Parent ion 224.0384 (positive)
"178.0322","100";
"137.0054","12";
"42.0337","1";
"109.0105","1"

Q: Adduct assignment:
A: [M+H]+
Q: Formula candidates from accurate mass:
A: C10H7ClFN3 (-0.6 ppm), C7H10FNO4S (-1.5 ppm), C5H4F3N5O2 (-2.6 ppm), C10H9NO3S (+3.6 ppm), C6H8F2N3O2P (-4.9 ppm); 7 CHNOPSFCl formulas within 5 ppm
Q: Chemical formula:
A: C10H9NO3S
Q: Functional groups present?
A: carboxylic acid; benzene ring
Q: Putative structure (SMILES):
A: CC(C(=O)O)n1sc2ccccc2c1=O
Q: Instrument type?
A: Orbitrap ID-X
Q: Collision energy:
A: NCE 30
